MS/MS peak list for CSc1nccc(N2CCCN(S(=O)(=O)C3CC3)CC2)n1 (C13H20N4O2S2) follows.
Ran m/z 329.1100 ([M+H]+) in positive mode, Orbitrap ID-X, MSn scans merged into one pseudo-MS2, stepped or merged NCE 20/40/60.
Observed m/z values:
54.0338 (2), 82.0651 (3), 83.0729 (2), 125.0167 (7), 142.0434 (3), 154.0432 (21), 155.0511 (4), 168.0590 (5), 169.0668 (32), 180.0591 (4), 182.0748 (4), 196.0904 (5), 209.0857 (11), 223.1014 (2), 329.1100 (100)
